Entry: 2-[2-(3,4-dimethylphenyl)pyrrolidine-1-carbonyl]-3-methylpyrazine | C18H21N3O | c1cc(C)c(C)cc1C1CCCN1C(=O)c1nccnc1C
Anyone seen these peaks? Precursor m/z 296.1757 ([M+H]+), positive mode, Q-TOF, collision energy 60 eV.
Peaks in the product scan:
91.0545:22 93.0451:33 115.0546:18 119.0860:29 128.0626:32 129.0703:100 143.0861:14 144.0937:24
